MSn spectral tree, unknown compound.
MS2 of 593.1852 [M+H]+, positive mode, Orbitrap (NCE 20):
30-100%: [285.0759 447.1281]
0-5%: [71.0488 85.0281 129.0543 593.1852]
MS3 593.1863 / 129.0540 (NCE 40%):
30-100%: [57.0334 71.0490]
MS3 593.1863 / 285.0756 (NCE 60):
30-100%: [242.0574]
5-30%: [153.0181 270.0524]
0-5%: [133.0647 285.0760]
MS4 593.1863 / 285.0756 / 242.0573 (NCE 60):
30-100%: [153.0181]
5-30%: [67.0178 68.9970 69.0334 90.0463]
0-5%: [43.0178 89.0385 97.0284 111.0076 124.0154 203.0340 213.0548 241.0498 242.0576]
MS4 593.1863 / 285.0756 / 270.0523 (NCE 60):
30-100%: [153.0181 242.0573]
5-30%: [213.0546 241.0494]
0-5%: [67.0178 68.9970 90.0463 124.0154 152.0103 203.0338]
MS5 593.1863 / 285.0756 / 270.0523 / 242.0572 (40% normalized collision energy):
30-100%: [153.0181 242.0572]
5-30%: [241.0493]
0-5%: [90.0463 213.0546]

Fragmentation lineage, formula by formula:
C28H33O14+, minus C22H24O11 gives C6H9O3+
C28H33O14+, minus C12H20O9 gives C16H13O5+, minus C2H3O gives C14H10O4+
C28H33O14+, minus C12H20O9 gives C16H13O5+, minus CH3 gives C15H10O5+, minus CO gives C14H10O4+
Question: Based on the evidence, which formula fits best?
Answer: C28H32O14
Question: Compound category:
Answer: Phenylpropanoids and polyketides > Flavonoids
Question: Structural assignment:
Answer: CC1OC(OCC2OC(Oc3cc(O)c4c(=O)cc(-c5ccc(OC)cc5)oc4c3)C(O)C(O)C2O)C(O)C(O)C1O
Question: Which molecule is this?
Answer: Linarin
Question: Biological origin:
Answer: Buddleja officinalis, Cirsium japonicum, Chrysanthemum x morifolium and others
